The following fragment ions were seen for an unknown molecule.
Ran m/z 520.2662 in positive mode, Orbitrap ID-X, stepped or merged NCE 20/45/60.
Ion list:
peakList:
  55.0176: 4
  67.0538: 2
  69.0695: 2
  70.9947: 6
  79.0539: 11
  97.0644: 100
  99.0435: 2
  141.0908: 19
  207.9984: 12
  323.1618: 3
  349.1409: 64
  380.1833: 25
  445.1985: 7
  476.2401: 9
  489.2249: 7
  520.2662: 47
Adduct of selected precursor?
[M+H]+
Neutral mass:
519.2594
Interpret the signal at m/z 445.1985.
C24H25N6O3+
Which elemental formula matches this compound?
C27H33N7O4
Determine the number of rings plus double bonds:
15
Which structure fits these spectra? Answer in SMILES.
CNC(=O)Nc1ccc(-c2nc(N3CC4CCC(C3)O4)c3cnn(C4CCC5(CC4)OCCO5)c3n2)cc1
